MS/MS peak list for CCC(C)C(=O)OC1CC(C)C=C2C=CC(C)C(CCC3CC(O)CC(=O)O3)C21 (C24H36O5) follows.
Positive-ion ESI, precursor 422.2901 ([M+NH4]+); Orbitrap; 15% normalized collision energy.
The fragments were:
strong (>30%): 199.1486 [C15H19+] 225.1645 [C17H21+] 243.1750 [C17H23O+] 267.1750 [C19H23O+] 285.1857 [C19H25O2+] 303.1963 [C19H27O3+]
medium (5-30%): 125.0599 [C7H9O2+] 143.0706 [C7H11O3+] 173.1330 [C13H17+] 201.1643 [C15H21+] 239.1800 [C18H23+] 249.1643 [C19H21+] 405.2645 [C24H37O5+]
weak (<5%): 107.0492 [C7H7O+] 159.1172 [C12H15+] 171.1172 [C13H15+] 209.1179 [C12H17O3+] 223.1489 [C17H19+]
